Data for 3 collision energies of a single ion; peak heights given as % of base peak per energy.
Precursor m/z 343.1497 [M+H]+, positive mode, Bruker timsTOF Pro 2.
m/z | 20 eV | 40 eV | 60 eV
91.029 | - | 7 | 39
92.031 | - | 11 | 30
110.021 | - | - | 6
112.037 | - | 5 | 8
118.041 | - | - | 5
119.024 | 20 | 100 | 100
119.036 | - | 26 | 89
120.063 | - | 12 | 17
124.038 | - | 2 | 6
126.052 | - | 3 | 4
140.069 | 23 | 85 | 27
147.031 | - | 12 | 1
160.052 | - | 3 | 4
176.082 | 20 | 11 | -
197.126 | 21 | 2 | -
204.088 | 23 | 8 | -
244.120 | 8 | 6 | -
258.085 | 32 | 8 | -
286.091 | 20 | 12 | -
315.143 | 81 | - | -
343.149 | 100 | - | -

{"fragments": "286.091 C11H11F3N5O+, 204.088 C9H10N5O+, 197.126 C8H16F3N2+, 147.031 C6H3N4O+, 140.069 C5H9F3N+, 120.063 C5H8F2N+, 119.036 C5H3N4+, 92.031 C3H4F2N+", "formula": "C14H17F3N6O", "smiles": "CC1CN(C(=O)c2ccc3[nH]nnc3n2)CC(C)N1CC(F)(F)F"}
